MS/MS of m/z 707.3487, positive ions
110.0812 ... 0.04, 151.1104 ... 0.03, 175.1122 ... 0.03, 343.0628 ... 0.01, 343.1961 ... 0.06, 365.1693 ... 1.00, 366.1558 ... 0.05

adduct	[2M+Na]+
formula	C17H22N6O2
fragments	110.0812 C4H11N2Na+
rdbe	10
smiles	CN(C)c1cc(C(=O)NC2CCCN(c3ccnn3C)C2=O)ccn1
instrument	Bruker timsTOF Pro 2
collision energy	20/40/60 eV combined
